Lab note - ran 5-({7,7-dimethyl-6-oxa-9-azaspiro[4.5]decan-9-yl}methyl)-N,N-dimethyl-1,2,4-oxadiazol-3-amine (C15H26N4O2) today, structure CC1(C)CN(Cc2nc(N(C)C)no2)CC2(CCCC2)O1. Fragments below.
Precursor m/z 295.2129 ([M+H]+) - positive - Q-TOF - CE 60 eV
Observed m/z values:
strong (>30%): 110.097 [C7H12N+] 98.097 [C6H12N+] 84.082 [C5H10N+] 81.071 [C6H9+] 79.055 [C6H7+] 77.039 [C6H5+]
medium (5-30%): 182.155 [C11H20NO+] 152.144 [C10H18N+] 124.113 [C8H14N+] 110.072 [C5H8N3+] 108.081 [C7H10N+] 96.081 [C6H10N+] 94.066 [C6H8N+] 82.068 72.082 [C4H10N+] 72.045
